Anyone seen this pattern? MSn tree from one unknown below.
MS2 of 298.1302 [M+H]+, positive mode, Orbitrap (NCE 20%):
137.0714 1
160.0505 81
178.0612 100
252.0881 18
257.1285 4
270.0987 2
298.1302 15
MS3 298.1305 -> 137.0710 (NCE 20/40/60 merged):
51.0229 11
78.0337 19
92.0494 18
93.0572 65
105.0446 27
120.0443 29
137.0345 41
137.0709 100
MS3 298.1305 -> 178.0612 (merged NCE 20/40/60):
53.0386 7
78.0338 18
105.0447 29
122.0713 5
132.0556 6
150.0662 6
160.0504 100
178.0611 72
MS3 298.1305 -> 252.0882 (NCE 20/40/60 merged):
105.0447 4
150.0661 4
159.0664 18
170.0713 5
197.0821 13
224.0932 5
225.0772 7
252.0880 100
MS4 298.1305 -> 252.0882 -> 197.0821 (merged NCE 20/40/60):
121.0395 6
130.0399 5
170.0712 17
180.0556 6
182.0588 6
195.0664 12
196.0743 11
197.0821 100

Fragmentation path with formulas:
C15H16N5O2+ -(C8H7N3O)-> C7H9N2O+
C15H16N5O2+ -(C2H6O)-> C13H10N5O+ -(C2HNO)-> C11H9N4+
FORMULA: C15H15N5O2
SMILES: CCOc1ncccc1NC(=O)c1cnn2ccc(C)nc12
